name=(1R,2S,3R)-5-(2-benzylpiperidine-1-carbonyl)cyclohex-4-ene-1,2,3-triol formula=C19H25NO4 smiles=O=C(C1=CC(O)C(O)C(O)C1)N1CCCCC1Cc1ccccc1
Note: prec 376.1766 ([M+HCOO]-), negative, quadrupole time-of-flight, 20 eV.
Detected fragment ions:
258.1438/6|284.1648/10 (C18H22NO2-)|294.1506/100 (C19H20NO2-)|332.1488/21
CCS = 186.1
